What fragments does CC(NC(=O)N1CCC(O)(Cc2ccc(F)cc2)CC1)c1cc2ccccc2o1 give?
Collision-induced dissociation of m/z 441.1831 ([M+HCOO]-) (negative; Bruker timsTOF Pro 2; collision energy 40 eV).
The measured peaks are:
strong (>30%): 203.0824 [C11H11N2O2-]
medium (5-30%): 109.0452 [C7H6F-] 160.0770 [C10H10NO-] 215.0832 267.1123 [C16H15N2O2-]
weak (<5%): 97.0398 [C4H5N2O-] 119.0507 [C8H7O-] 143.0505 [C10H7O-] 186.0550 [C11H8NO2-] 215.0772 [C13H10FNO-] 226.1026 285.1178
